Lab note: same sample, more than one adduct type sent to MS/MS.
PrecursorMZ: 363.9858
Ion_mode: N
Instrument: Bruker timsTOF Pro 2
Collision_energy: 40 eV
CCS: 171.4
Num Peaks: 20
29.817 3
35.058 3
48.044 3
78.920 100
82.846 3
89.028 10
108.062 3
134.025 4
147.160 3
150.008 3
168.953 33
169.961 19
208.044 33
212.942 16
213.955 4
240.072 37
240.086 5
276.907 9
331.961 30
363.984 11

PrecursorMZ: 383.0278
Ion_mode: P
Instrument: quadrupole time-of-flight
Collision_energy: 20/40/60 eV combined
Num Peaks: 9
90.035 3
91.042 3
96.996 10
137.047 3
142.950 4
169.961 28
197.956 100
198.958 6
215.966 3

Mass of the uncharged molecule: 364.9931 from 363.9858 as [M-H]-, 364.9940 from 383.0278 as [M+NH4]+.
From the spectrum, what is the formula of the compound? C12H16BrNO5S
Peak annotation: from the [M+NH4]+ precursor, 215.966 C7H7BrNO2+, 197.956 C7H5BrNO+, 169.961 C6H5BrN+, 90.035 C6H4N+
Connectivity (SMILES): CCC(CS(=O)(=O)Nc1cc(Br)cc(C(=O)O)c1)OC
Putative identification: 3-bromo-5-(2-methoxybutanesulfonamido)benzoic acid
